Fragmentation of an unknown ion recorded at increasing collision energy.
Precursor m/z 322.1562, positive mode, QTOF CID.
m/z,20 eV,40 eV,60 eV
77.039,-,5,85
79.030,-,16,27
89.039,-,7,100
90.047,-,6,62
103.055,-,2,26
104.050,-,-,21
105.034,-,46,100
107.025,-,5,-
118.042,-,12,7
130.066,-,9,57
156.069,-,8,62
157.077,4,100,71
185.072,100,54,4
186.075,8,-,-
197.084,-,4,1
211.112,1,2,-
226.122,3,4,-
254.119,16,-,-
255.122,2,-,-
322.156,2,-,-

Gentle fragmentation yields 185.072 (C11H9N2O+) as the main ion, while stronger fragmentation makes 105.034 (C7H5O+) the main ion.
adduct	[M+H]+
fragments	254.119 C16H16NO2+, 185.072 C11H9N2O+, 157.077 C10H9N2+, 156.069 C10H8N2+, 105.034 C7H5O+, 104.050 C7H6N+, 103.055 C8H7+, 90.047 C7H6+
formula	C19H19N3O2
smiles	c1ccnn1Cc1ccc(C(=O)Nc2ccccc2OCC)cc1
